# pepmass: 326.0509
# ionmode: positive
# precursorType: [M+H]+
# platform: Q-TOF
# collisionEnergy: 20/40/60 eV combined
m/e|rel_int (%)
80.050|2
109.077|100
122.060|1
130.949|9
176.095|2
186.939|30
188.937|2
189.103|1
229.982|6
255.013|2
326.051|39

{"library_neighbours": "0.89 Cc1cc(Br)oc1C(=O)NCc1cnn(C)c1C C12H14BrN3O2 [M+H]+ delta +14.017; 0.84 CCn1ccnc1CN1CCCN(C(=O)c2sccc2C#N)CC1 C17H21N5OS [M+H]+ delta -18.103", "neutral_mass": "325.0426", "formula": "C13H16BrN3O2", "rdbe": "7", "smiles": "Cc1cc(C(=O)N(C)Cc2cnn(C)c2C)oc1Br"}
